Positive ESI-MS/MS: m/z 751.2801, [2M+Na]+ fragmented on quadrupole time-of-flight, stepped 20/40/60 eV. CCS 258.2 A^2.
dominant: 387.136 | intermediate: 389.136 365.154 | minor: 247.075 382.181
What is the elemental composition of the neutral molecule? C18H24N2O4S. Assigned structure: CCC(NC(=O)C1CC(=O)N(C2CCS(=O)(=O)C2)C1)c1ccccc1.
